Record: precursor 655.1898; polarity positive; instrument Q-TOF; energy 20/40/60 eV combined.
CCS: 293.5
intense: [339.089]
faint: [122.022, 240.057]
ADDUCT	[2M+Na]+
FORMULA	C15H16N4O2S
GROUPS	amide; benzene ring
SMILES	CC(=O)NCC(=O)Nc1nnc(C2(c3ccccc3)CC2)s1
